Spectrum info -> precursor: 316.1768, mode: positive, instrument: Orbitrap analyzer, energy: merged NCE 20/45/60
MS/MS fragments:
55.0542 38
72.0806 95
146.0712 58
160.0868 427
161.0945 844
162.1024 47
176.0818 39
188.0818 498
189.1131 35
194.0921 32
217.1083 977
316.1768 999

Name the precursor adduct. [M+H]+. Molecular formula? C16H21N5O2. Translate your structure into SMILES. Cc1cc(C(=O)N2CC(=O)NCC2(C)C)c2c(C)nn(C)c2n1.
